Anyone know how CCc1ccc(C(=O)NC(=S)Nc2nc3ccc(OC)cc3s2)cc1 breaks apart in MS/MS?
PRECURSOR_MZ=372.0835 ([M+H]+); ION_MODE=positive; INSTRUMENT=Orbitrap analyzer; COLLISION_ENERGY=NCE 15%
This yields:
LOW ABUNDANCE, up to 5%	198.0043
LESS ABUNDANT, 5 to 30%	133.0647 [C9H9O+] 150.0912 [C9H12NO+] 372.0831 [C18H18N3O2S2+]
ABUNDANT, over 30%	222.9996 [C9H7N2OS2+]
